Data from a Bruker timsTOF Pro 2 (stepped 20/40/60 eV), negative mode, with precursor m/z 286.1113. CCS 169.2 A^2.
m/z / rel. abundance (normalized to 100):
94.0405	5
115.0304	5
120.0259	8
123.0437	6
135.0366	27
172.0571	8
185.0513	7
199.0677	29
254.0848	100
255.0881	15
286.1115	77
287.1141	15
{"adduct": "[M-H]-", "neutral_mass": "287.1182", "formula": "C14H14FN5O", "rdbe": "10", "groups": "methoxy; aniline nitrogen; nitrile; benzene ring; pyrrolidine; aryl fluoride", "smiles": "COC1CN(c2cccc(F)c2C#N)CC1c1c[nH]nn1"}
